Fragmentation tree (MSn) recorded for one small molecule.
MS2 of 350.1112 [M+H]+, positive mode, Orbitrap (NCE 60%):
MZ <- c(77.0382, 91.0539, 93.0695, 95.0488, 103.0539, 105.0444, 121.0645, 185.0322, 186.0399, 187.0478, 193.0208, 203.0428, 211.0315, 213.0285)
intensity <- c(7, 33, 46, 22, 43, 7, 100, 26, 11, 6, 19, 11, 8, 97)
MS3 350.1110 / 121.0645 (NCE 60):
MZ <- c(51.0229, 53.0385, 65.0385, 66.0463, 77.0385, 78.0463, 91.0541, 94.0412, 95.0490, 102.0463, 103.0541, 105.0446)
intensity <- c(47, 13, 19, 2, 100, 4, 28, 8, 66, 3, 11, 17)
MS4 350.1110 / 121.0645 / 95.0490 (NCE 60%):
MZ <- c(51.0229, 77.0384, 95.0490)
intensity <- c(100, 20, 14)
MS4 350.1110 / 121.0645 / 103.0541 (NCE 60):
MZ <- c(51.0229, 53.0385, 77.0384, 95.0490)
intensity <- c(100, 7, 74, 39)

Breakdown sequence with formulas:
C17H15F3N3O2+, minus C9H6F3N3O gives C8H9O+, minus C2H2 gives C6H7O+
C17H15F3N3O2+, minus C9H6F3N3O gives C8H9O+, minus H2O gives C8H7+
Formula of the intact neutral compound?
C17H14F3N3O2
Enter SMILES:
c1(CCNC(=O)c2ccc3nc(C(F)(F)F)[nH]c3c2)ccc(O)cc1
So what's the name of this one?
N-[2-(4-hydroxyphenyl)ethyl]-2-(trifluoromethyl)-1H-benzimidazole-6-carboxamide
